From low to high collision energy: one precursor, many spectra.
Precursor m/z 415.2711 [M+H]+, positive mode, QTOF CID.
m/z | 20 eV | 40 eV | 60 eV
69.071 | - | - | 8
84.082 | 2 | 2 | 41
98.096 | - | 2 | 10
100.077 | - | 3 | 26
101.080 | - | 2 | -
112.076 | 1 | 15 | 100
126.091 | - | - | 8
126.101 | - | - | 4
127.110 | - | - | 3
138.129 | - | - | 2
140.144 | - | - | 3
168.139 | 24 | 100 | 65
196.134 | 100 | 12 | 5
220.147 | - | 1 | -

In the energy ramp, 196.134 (C11H18NO2+) starts as the base peak and 112.076 (C6H10NO+) ends as it.
{"fragments": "196.134 C11H18NO2+; 168.139 C10H18NO+; 112.076 C6H10NO+; 100.077 C5H10NO+; 98.096 C6H12N+; 84.082 C5H10N+", "formula": "C23H34N4O3", "name": "N-({1-[4-methyl-2-(2-oxopiperidin-1-yl)pentanoyl]piperidin-4-yl}methyl)pyridine-2-carboxamide", "smiles": "CC(C)CC(C(=O)N1CCC(CNC(=O)c2ccccn2)CC1)N1CCCCC1=O"}
